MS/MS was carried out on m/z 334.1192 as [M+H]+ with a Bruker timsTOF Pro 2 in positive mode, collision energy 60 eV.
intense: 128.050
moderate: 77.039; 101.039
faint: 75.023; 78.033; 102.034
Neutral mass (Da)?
333.1113
Identify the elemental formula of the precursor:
C19H16N3O3+
Product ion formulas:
128.050 C9H6N+; 101.039 C8H5+; 77.039 C6H5+
Label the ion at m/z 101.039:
C8H5+
For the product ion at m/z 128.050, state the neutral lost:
C10H10N2O3
Any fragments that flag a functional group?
77.039 = phenyl
Formula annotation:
C19H15N3O3
What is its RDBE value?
14
Functional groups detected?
amide; lactam; benzene ring; pyridine
SMILES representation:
N(C(=O)c1ccc2ccccc2n1)c1ccc2c(c1)NC(=O)C(C)O2
